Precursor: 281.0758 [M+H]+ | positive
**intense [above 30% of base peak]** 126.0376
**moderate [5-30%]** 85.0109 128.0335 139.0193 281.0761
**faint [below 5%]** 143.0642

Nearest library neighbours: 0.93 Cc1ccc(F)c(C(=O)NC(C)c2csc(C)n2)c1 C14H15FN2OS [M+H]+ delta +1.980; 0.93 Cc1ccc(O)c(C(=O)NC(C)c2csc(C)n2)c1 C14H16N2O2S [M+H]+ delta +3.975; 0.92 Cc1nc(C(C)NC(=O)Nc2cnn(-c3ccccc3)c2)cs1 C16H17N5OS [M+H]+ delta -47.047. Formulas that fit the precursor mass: C5H15ClF2N6OS (+0.2 ppm), C7H12F4N2O5 (+1.0 ppm), C13H13FN2O2S (+1.2 ppm), C11H18FO3PS (-4.7 ppm); 43 CHNOPSFCl formulas within 10 ppm. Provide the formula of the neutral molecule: C13H13FN2O2S. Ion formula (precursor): C13H14FN2O2S+. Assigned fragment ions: 139.0193 C7H4FO2+, 126.0376 C6H8NS+. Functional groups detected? amide, phenol, benzene ring, thiazole, aryl fluoride. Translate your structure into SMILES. Oc1ccc(C(=O)NCc2nc(C)sc2C)c(F)c1. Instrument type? Bruker timsTOF Pro 2. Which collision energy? 20 eV. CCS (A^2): 162.3.
